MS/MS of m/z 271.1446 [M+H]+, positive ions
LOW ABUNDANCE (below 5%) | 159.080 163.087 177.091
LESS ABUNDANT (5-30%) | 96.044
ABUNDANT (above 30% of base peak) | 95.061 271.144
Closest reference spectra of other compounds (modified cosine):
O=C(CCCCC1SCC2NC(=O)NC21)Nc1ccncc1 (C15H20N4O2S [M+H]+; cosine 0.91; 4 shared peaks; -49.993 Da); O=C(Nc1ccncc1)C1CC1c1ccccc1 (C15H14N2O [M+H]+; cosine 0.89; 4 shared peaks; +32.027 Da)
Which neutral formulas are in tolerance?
C16H18N2O2 (+1.8 ppm), C14H23O3P (-4.3 ppm), C15H23ClO2 (-4.9 ppm); 20 CHNOPSFCl formulas within 10 ppm
Which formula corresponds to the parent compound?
C16H18N2O2
Seeing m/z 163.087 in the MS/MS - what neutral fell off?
C7H8O
Tentative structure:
Cc1ccccc1OCCCC(=O)Nc1ccncc1
Which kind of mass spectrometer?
Bruker timsTOF Pro 2
CE:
20 eV
Collision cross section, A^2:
164.0
